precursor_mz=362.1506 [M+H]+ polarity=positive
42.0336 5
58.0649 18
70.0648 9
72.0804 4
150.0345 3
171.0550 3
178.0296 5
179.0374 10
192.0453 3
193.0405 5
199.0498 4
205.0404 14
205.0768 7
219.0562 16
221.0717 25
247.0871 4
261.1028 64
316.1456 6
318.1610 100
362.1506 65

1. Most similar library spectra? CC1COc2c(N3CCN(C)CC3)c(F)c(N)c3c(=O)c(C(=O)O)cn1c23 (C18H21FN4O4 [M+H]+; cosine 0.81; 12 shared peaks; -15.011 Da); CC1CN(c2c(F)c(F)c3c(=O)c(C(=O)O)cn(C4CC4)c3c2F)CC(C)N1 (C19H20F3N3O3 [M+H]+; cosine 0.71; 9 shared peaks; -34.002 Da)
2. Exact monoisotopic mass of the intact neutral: 361.1438
3. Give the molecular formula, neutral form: C18H20FN3O4
4. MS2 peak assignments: 318.1610 C17H21FN3O2+; 261.1028 C14H14FN2O2+; 221.0717 C11H10FN2O2+; 219.0562 C11H8FN2O2+; 205.0404 C10H6FN2O2+; 179.0374 C9H6FNO2+; 70.0648 C4H8N+; 58.0649 C3H8N+
5. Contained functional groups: carboxylic acid; tertiary amine; aniline nitrogen; benzene ring; pyridine; piperazine; aryl fluoride
6. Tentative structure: C1CN(C)CCN1c1c(F)cc2c(=O)c(C(=O)O)cn3c2c1OCC3C
7. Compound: Levofloxacin
8. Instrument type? Orbitrap ID-X
9. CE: NCE 20/30/60 merged
